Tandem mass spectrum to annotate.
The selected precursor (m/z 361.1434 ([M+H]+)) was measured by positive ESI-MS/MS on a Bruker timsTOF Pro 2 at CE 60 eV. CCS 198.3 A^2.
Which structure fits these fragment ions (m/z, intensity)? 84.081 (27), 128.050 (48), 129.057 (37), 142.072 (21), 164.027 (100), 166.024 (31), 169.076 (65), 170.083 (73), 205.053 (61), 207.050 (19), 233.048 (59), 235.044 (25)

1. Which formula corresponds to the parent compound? C18H21ClN4O2
2. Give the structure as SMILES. C1(NC(=O)c2ccc(-n3nc(C)c(Cl)c3C)cc2)CCCCNC1=O
